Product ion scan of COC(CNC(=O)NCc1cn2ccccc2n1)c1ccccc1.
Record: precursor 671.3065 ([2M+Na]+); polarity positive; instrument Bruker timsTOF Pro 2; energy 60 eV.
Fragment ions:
#m/z intensità
347.1488 1.000
196.0489 0.384
170.0701 0.310
174.0897 0.151
